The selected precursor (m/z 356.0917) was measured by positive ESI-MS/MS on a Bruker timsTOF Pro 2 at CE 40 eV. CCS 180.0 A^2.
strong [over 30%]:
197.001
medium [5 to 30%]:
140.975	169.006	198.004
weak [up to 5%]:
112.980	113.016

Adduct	[M+H]+
Formula	C16H18ClNO6
Fragments	197.001 C9H6ClO3+, 169.006 C8H6ClO2+, 140.975 C6H2ClO2+, 113.016 C6H6Cl+
Smiles	O1CCC(N(CC(=O)O)C(=O)c2cc(Cl)c3c(c2)OCCO3)CC1
